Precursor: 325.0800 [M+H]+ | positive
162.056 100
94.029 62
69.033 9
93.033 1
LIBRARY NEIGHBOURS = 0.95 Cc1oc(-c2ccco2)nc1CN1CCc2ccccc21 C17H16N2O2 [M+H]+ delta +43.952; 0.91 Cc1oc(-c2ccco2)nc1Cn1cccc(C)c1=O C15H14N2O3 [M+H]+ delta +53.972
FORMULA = C15H11F3N2O3
GROUPS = pyridine; furan; trifluoromethyl
SMILES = C(c1nc(-c2ccco2)oc1C)n1cccc(C(F)(F)F)c1=O
NAME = 1-{[2-(furan-2-yl)-5-methyl-1,3-oxazol-4-yl]methyl}-3-(trifluoromethyl)-1,2-dihydropyridin-2-one
INSTRUMENT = Bruker timsTOF Pro 2
COLLISION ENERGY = 40 eV
CCS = 166.1
